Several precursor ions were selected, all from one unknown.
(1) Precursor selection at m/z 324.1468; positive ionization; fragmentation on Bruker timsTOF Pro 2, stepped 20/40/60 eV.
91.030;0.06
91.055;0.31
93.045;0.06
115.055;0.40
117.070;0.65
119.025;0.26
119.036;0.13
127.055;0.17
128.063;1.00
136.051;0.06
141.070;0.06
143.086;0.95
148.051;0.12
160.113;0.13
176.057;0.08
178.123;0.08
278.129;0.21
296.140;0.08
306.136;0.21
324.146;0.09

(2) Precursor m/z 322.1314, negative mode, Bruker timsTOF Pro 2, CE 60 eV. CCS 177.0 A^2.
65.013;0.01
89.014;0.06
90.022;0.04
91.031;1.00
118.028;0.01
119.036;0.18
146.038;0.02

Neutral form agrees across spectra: 323.1395 from 324.1468 as [M+H]+; 323.1387 from 322.1314 as [M-H]-.
Based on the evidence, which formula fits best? C17H17N5O2
Major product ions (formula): from the [M+H]+ precursor, 143.086 C11H11+, 128.063 C10H8+, 117.070 C9H9+, 115.055 C9H7+, 91.055 C7H7+
Deduced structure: C1CC(CNC(=O)c2ccc3[nH]nnc3n2)OC1c1ccccc1
So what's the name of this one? N-{[(2R,5S)-5-phenyloxolan-2-yl]methyl}-1H-[1,2,3]triazolo[4,5-b]pyridine-5-carboxamide
